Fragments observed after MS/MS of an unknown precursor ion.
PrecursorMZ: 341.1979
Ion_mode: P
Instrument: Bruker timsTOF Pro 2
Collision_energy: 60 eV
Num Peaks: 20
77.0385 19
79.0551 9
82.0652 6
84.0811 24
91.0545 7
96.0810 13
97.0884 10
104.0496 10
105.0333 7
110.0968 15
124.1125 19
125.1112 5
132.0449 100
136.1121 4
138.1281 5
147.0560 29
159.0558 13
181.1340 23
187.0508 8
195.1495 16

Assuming [M+H]+, subtracting the adduct gives 341.1979 - 1.0073 = 340.1906 Da for the neutral.
Searched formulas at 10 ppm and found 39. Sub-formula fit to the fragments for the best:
C16H25FN4O3 -1.3 ppm, 92%
C19H24N4O2 +2.1 ppm, 96%
C17H29N2O3P -2.8 ppm, 92%
C12H21FN10O +6.6 ppm, 96%
C16H28N4O2S -7.9 ppm, 90%
Candidate C19H24N4O2 preferred (+2.1 ppm, RDBE 10); candidates such as C12H21FN10O achieve the same coverage only with more heteroatom kinds.
Working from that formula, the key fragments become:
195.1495 C11H19N2O+, loss of C8H6N2O
181.1340 C10H17N2O+, loss of C9H8N2O
147.0560 C8H7N2O+, loss of C11H18N2O
124.1125 C8H14N+, loss of C11H11N3O2
110.0968 C7H12N+, loss of C12H13N3O2
84.0811 C5H10N+, loss of C14H15N3O2
77.0385 C6H5+, loss of C13H20N4O2; phenyl
Fragmentation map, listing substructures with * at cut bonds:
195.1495 *CC(=O)N1CCCC1C1CCCN1C
181.1340 *C(=O)N1CCCC1C1CCCN1C
147.0560 *n1ncc(=O)c2ccccc21
124.1125 *CCC(*)C1CCCN1C
Formula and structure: C19H24N4O2; n1(CC(=O)N2CCCC2C2CCCN2C)ncc(=O)c2ccccc21
